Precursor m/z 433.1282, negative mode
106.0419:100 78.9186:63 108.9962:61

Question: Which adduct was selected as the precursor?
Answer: [M+Cl]-
Question: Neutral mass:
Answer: 398.1590
Question: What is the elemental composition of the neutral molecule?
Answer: C20H22N4O5
Question: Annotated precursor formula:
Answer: C20H22ClN4O5-
Question: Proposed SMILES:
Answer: c1(C(=O)Oc2ccc(CC(=O)OCC(=O)N(C)C)cc2)ccc(N=C(N)N)cc1
Question: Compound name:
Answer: Camostat Mesilate
Question: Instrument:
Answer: Orbitrap ID-X
Question: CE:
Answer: 60% (normalized)
